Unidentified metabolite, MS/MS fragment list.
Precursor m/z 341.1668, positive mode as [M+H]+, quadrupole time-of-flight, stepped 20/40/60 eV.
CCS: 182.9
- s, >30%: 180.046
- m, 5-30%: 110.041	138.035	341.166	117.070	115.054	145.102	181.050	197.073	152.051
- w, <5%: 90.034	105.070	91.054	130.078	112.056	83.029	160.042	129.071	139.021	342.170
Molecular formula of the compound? C20H21FN2O2. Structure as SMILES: CC(=O)Nc1cc(C(=O)NCC2(c3ccccc3C)CC2)ccc1F.
